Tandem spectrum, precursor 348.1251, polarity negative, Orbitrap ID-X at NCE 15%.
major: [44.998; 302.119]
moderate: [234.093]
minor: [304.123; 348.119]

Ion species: [M+HCOO]-. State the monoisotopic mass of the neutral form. 303.1271. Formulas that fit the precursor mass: C15H20F3NS (+0.1 ppm), C17H18FNO3 (-0.6 ppm), C7H16F3N7O3 (+0.7 ppm), C8H20F2N5O3P (-0.9 ppm), C9H22FN3O5S (+1.6 ppm); 18 CHNOPSFCl formulas within 5 ppm. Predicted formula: C17H18FNO3. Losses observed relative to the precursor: CH2O2 (formic acid from the adduct) to 302.119. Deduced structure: O=C(Cc1ccc(F)cc1)NCC(O)(c1ccco1)C1CC1.
